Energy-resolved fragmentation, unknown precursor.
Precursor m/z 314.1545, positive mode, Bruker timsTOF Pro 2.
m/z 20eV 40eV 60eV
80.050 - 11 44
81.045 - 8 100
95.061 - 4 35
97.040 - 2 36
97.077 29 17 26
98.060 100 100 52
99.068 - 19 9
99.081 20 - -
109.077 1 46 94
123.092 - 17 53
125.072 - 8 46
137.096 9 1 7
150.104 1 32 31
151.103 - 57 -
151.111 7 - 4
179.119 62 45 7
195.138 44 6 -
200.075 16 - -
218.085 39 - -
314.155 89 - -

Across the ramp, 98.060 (C5H8NO+) is the base peak at the low end and 81.045 (C4H5N2+) at the high end.
Adduct	[M+H]+
Fragments	218.085 C9H16NO3S+; 200.075 C9H14NO2S+; 179.119 C10H15N2O+; 150.104 C8H12N3+; 125.072 C6H9N2O+; 123.092 C7H11N2+; 109.077 C6H9N2+; 99.068 C5H9NO+
Formula	C14H23N3O3S
Smiles	n1(CC)cc(C2OCCCC2NS(=O)(=O)CCC=C)cn1
